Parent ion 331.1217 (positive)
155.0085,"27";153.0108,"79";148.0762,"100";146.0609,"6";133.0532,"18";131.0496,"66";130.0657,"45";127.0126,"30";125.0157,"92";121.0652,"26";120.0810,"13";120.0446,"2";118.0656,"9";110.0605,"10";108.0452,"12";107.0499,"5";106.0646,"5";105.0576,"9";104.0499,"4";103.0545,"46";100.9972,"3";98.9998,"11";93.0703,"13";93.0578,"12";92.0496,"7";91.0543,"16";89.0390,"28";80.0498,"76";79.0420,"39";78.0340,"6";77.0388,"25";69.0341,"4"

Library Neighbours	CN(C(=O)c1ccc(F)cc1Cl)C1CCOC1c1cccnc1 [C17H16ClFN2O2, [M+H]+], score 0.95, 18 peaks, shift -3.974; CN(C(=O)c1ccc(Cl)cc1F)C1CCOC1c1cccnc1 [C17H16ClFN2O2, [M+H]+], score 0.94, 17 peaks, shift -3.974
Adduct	[M+H]+
Neutral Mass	330.1135
Candidate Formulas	C16H18N4O2S (-1.9 ppm), C18H19ClN2O2 (+2.8 ppm), C9H18N10S2 (-4.0 ppm); 67 CHNOPSFCl formulas within 10 ppm
Formula	C18H19ClN2O2
Precursor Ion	C18H20ClN2O2+
Smiles	Cc1ccc(C(=O)N(C)C2CCOC2c2cccnc2)c(Cl)c1
Instrument	Bruker timsTOF Pro 2
Collision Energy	60 eV
Ccs	177.4
